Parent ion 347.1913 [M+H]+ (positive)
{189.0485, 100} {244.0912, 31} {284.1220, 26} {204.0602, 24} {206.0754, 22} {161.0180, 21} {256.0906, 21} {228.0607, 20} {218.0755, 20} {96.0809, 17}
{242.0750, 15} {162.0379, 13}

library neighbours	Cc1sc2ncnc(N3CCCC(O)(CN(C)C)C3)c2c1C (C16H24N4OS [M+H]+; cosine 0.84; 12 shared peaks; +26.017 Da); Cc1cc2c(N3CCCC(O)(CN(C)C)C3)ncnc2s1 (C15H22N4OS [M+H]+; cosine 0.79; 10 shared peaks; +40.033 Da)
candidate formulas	C10H28ClFN8S (+2.9 ppm), C12H25F3N4O4 (+3.6 ppm), C18H26N4OS (+3.7 ppm); 37 CHNOPSFCl formulas within 10 ppm
formula	C18H26N4OS
precursor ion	C18H27N4OS+
smiles	CN(C)CC1(O)CCCN(c2ncnc3sc4c(c23)CCCC4)C1
instrument	Bruker timsTOF Pro 2
collision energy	60 eV
ccs	182.6
